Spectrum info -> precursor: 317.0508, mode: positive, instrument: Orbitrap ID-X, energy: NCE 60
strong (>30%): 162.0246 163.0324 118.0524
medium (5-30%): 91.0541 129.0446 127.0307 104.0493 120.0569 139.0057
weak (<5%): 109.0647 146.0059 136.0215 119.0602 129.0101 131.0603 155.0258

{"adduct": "[M+H]+", "formula": "C16H13ClN2OS", "groups": "thioether, benzene ring, pyrimidine, aryl chloride", "name": "4-{[2-(4-chlorophenoxy)ethyl]sulfanyl}quinazoline", "smiles": "Clc1ccc(OCCSc2ncnc3ccccc23)cc1"}
